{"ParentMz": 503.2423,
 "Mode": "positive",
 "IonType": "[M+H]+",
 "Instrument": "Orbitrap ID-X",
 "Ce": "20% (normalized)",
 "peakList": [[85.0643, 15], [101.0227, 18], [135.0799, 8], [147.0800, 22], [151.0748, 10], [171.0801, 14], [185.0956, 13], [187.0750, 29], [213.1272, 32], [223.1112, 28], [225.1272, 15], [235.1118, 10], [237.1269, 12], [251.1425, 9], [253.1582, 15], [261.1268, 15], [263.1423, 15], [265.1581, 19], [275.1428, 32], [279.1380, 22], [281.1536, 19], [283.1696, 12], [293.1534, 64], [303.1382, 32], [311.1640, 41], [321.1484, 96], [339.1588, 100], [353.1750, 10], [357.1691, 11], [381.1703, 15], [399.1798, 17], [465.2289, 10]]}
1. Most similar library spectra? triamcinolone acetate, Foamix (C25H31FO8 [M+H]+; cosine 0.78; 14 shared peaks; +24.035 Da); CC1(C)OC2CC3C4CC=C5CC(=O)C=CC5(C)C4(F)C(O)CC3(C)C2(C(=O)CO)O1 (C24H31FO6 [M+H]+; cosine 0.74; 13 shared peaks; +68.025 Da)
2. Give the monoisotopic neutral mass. 502.2367
3. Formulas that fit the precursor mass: C23H38N2O8S (+0.3 ppm), C24H43Cl2F2O2P (+0.9 ppm), C28H26N10 (+1.7 ppm), C28H35FO7 (-3.3 ppm), C21H44Cl2N4OS2 (+3.3 ppm); 126 CHNOPSFCl formulas within 5 ppm
4. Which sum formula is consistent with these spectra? C28H35FO7
5. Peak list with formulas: 339.1588 C21H23O4+; 321.1484 C21H21O3+; 311.1640 C20H23O3+; 213.1272 C15H17O+; 187.0750 C12H11O2+
6. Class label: Steroids and steroid derivatives / Pregnane steroids
7. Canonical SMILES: CC(=O)OCC(=O)C12OC3(CCCC3)OC1CC1C3CCC4=CC(=O)C=CC4(C)C3(F)C(O)CC12C
8. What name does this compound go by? amcinonide
